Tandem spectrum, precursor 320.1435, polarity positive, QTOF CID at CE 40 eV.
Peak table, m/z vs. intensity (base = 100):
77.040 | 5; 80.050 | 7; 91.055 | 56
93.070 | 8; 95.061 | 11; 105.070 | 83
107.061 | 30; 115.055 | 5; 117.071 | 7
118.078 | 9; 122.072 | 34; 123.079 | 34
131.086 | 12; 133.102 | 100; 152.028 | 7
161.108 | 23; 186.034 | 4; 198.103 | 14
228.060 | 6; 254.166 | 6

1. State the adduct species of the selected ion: [M+H]+
2. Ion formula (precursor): C16H22N3O2S+
3. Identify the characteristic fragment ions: 77.040 = phenyl
4. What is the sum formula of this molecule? C16H21N3O2S
5. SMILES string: Cc1cnc(CNS(=O)(=O)c2ccc(C(C)(C)C)cc2)nc1
